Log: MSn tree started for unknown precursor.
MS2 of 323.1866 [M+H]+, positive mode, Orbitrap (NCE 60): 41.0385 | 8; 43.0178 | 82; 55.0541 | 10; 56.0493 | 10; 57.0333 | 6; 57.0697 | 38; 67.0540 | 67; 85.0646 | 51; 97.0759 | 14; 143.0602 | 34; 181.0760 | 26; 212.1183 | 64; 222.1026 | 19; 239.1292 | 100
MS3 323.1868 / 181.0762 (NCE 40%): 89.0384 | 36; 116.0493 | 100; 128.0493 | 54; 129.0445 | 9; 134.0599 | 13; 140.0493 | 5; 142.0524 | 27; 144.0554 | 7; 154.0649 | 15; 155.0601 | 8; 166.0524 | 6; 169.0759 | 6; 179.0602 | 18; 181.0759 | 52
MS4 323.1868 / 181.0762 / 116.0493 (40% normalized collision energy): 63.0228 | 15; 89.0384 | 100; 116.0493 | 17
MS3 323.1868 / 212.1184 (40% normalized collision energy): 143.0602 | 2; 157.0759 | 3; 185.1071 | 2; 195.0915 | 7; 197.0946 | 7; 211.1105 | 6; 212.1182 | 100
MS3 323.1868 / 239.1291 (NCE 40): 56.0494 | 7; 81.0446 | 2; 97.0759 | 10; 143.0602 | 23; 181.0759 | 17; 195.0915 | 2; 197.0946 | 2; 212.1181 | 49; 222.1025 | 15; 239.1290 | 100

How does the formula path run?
C19H23N4O+, minus C6H9NO gives C13H14N3+
C19H23N4O+, minus C5H8O gives C14H15N4+
FORMULA: C19H22N4O
SMILES: Cc1nc2c(-c3ccccc3)cnn2c(NCC2CCCO2)c1C
